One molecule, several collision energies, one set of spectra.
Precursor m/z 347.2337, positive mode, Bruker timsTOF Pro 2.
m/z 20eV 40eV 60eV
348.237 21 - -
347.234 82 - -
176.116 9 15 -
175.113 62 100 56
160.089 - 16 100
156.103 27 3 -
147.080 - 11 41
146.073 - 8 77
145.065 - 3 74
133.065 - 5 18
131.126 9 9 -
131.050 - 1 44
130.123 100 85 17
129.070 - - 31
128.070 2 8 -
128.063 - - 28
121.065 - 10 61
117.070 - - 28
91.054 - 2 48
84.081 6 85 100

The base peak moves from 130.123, C7H16NO+, at the lowest energy to 160.089, C11H12O+, at the highest.
ADDUCT: [M+H]+
FORMULA: C20H30N2O3
SMILES: CCOCC1CCN(C(=O)NCC2CCCc3cc(OC)ccc32)C1
